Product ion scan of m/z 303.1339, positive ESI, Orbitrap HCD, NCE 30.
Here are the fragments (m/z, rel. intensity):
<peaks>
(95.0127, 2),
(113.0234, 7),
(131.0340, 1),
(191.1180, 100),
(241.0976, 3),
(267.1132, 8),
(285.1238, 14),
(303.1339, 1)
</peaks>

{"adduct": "[M+H]+", "formula": "C16H18N2O4", "smiles": "N(C(=O)C1(C(=O)O)CC1)c1cccc(N2CCCCC2=O)c1"}
